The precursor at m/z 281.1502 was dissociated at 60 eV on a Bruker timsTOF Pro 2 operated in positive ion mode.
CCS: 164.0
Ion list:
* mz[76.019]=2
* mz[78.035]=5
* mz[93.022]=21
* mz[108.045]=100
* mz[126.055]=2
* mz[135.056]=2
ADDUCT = [M+H]+
FORMULA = C14H20N2O4
SMILES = COc1ccnc(C(=O)NC(C)(CC(=O)O)C(C)C)c1
